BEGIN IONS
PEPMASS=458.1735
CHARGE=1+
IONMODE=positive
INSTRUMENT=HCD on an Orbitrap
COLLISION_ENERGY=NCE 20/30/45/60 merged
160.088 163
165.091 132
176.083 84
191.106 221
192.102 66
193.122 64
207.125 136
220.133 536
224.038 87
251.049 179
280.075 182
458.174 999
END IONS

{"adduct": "[M+H]+", "neutral_mass": "457.1671", "candidate_formulas": "C18H33ClF5NS2 (-0.2 ppm), C15H31N5O7S2 (-0.6 ppm), C23H27N3O5S (-2.0 ppm), C23H25ClFN5O2 (-4.1 ppm), C19H37ClNO3PS2 (+4.6 ppm); 115 CHNOPSFCl formulas within 5 ppm", "formula": "C23H27N3O5S", "precursor_ion": "C23H28N3O5S+", "smiles": "CCOC(=O)c1sc2nc(CN3CCc4cc(OC)c(OC)cc4C3C)[nH]c(=O)c2c1C"}
